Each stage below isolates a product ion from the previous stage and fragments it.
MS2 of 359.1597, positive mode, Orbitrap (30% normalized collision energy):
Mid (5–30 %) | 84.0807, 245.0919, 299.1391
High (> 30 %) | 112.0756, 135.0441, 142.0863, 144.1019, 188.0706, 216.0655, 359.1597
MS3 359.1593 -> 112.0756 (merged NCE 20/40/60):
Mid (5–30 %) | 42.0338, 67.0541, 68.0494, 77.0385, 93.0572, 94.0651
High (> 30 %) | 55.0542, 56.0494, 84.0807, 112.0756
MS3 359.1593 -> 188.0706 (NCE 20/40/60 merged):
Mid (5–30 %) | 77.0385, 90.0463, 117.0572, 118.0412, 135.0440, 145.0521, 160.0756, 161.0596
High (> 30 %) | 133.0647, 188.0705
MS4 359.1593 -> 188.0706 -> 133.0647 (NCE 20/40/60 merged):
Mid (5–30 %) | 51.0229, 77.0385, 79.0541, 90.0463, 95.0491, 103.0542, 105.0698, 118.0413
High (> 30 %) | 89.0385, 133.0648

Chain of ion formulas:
C19H23N2O5+ -(C13H13NO4)-> C6H10NO+
C19H23N2O5+ -(C8H13NO3)-> C11H10NO2+ -(C2HNO)-> C9H9O+
Question: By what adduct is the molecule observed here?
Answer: [M+H]+
Question: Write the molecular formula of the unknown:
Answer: C19H22N2O5
Question: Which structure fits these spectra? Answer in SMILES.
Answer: C1CC(C(=O)OC)CCN1C(=O)Cc1cc(-c2ccc(OC)cc2)on1
